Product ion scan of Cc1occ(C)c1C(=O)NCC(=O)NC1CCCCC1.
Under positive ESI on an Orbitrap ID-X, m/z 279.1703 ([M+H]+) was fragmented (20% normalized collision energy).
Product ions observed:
ProductMz   int [%]       Ion
  83.0852         3    C6H11+
 100.1118       100   C6H14N+
 123.0438        89   C7H7O2+
 152.0706         3 C8H10NO2+
 180.0657        38 C9H10NO3+
